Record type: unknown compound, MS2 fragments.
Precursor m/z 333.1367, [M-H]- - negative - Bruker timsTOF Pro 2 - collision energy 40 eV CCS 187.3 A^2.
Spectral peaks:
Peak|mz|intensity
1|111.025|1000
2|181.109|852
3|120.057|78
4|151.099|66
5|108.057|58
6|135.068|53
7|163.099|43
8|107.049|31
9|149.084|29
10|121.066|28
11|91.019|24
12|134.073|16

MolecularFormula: C16H19FN4O3. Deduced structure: CN(CC1OCCC1c1ncn[nH]1)C(=O)COc1ccccc1F.
